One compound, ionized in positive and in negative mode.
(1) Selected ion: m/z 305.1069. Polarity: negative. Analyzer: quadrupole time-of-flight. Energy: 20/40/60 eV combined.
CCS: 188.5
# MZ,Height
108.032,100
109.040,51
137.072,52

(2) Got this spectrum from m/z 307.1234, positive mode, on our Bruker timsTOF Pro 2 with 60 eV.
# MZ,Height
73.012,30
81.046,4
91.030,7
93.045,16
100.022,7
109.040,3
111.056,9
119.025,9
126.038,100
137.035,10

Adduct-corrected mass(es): 306.1142 from 305.1069 as [M-H]-; 306.1161 from 307.1234 as [M+H]+.
Formula	C14H18N4O2S
Fragments	from the [M-H]- precursor, 137.072 C7H9N2O-, 109.040 C5H5N2O-, 108.032 C5H4N2O-
Smiles	CCOc1ncccc1NC(=O)NC(C)c1nc(C)cs1
